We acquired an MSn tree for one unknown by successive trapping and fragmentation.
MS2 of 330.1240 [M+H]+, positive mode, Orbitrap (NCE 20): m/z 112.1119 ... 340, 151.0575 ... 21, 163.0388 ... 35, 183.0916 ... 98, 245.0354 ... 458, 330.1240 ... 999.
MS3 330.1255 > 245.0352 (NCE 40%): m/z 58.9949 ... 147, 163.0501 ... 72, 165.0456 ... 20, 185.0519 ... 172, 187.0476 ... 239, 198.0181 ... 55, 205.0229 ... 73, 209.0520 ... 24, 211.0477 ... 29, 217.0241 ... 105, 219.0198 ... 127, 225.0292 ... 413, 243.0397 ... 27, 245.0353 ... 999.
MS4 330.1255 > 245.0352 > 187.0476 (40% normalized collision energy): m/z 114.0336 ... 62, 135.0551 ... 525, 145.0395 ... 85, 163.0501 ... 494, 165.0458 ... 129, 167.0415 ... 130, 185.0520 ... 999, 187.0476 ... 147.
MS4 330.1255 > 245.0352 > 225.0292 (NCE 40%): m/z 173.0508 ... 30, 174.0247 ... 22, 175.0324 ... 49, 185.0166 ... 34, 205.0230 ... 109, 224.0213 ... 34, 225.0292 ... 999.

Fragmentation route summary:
C15H19F3N3S+ -(C5H11N)-> C10H8F3N2S+ -(C2H2S)-> C8H6F3N2+
C15H19F3N3S+ -(C5H11N)-> C10H8F3N2S+ -(FH)-> C10H7F2N2S+
1. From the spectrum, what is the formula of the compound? C15H18F3N3S
2. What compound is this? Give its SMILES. Cc1cc(C(F)(F)F)nc(SCCN2CCCCC2)c1C#N
